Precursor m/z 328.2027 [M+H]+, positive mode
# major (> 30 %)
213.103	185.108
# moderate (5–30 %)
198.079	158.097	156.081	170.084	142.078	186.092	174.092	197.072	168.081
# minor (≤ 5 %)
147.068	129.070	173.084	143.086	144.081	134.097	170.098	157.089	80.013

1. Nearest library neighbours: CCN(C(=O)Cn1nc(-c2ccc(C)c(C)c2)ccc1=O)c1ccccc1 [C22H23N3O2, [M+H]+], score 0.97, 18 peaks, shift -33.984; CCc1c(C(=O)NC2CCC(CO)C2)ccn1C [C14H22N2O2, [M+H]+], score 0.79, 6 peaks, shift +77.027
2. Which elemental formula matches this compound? C19H25N3O2
3. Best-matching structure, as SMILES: Cc1ccc(-c2ccc(=O)n(CC(=O)NCCC(C)C)n2)cc1C
4. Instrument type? Orbitrap ID-X
5. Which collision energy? NCE 60
